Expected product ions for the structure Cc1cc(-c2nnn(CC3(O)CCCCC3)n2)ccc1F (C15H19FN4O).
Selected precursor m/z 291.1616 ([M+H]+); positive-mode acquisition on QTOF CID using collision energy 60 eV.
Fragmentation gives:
77.039; 118 C6H5+
83.030; 128
96.037; 98 C6H5F+
109.045; 450 C7H6F+
121.045; 107
122.053; 310
134.041; 110
136.056; 1000
